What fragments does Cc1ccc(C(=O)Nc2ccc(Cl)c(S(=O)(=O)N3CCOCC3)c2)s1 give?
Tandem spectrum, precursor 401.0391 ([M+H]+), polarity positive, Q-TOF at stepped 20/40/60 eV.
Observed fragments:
mz,intensity,formula
401.0404,100,C16H18ClN2O4S2+
125.0061,94,C6H5OS+
86.0601,68,C4H8NO+
217.0296,33,
250.0088,18,C12H9ClNOS+
99.0265,8,C5H7S+
215.0395,8,C9H12ClN2S+
251.0080,5,
182.0608,4,
249.0014,4,
70.0654,4,C4H8N+
231.9980,3,C12H7ClNS+
97.0111,3,C5H5S+
214.0328,3,C12H8NOS+
189.0337,2,
Ion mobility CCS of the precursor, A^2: 191.2
